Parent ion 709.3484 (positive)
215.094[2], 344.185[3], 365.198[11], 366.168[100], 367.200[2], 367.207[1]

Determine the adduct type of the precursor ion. [2M+Na]+. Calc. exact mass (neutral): 343.1784. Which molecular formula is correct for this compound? C20H25NO4. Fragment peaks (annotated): 366.168 C20H25NNaO4+. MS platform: Bruker timsTOF Pro 2. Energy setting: 40 eV. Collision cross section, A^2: 280.8.
